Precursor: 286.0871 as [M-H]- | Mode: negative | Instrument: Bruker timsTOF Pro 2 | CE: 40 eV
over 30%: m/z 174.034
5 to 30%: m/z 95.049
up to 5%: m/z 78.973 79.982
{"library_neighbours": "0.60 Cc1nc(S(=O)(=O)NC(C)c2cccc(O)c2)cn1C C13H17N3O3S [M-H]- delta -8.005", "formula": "C11H17N3O4S", "smiles": "Cc1nc(S(=O)(=O)NC2(CC(=O)O)CCC2)cn1C", "name": "2-[1-(1,2-dimethyl-1H-imidazole-4-sulfonamido)cyclobutyl]acetic acid"}
